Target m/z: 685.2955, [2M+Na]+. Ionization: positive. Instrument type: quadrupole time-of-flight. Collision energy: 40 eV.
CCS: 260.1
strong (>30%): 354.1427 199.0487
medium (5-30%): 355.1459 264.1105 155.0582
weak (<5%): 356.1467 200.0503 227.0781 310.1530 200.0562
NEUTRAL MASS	331.1532
FORMULA	C17H21N3O4
FRAGMENTS	354.1427 C17H21N3NaO4+, 264.1105 C14H15N3NaO+, 199.0487 C9H8N2NaO2+, 155.0582 C8H8N2Na+
NAME	ethyl 4-{7-methylimidazo[1,2-a]pyridine-2-carbonyloxy}piperidine-1-carboxylate
SMILES	CCOC(=O)N1CCC(OC(=O)c2cn3ccc(C)cc3n2)CC1
